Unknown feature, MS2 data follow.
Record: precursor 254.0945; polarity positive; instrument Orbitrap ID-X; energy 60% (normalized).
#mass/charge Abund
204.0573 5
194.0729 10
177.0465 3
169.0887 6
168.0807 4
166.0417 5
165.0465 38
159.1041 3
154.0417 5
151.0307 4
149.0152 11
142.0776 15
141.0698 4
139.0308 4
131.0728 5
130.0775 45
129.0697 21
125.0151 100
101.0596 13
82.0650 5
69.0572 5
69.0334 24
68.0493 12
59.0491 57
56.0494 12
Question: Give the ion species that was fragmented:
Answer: [M+H]+
Question: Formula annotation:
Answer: C13H16ClNO2
Question: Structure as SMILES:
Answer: COC(=O)C1CCNCC1c1ccc(Cl)cc1
